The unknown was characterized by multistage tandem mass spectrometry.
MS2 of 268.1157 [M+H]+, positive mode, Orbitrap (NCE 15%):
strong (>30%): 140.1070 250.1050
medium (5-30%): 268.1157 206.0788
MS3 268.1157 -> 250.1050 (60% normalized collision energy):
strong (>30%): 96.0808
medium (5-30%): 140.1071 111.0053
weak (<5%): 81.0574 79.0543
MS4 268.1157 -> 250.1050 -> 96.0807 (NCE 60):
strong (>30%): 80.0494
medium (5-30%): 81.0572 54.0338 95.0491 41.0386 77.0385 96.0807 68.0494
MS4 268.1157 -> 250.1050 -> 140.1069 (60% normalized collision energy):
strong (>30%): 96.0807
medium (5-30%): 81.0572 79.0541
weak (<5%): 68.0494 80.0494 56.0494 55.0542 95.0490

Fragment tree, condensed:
C11H17F3NO3+ -(H2O)-> C11H15F3NO2+ -(C5H5F3O2)-> C6H10N+
C11H17F3NO3+ -(H2O)-> C11H15F3NO2+ -(C3HF3O)-> C8H14NO+
- What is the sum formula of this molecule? C11H16F3NO3
- Canonical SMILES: O=C(O)CCC1CCCN(C(=O)CC(F)(F)F)C1
